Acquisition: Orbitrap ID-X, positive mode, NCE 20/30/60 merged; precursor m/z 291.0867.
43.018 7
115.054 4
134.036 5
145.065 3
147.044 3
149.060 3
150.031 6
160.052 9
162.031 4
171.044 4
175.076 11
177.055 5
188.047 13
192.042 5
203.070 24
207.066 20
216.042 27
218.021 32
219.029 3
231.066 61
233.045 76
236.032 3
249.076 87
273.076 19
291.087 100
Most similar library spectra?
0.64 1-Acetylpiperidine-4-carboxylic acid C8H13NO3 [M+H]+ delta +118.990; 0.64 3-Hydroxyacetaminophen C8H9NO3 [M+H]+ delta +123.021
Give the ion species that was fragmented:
[M+H]+
Anyone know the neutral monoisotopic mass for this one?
290.0790
Candidate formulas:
C7H16ClFN4O5 (+0.3 ppm), C8H14N6O4S (-1.0 ppm), C15H14O6 (+1.3 ppm), C16H18OS2 (-1.7 ppm), C8H11F5N4O2 (-2.7 ppm); 24 CHNOPSFCl formulas within 5 ppm
Which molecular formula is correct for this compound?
C15H14O6
What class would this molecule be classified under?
Naphthopyrans / Naphthopyranones
Biosynthetic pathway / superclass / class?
Polyketides; Naphthalenes; Naphthalenes and derivatives
Proposed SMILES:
COc1cc(O)cc2cc3c(c(O)c12)C(=O)CC(C)(O)O3
So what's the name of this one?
O8-Demethylfonsecin B
Natural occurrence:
Aspergillus carbonarius, Aspergillus tubingensis, among others
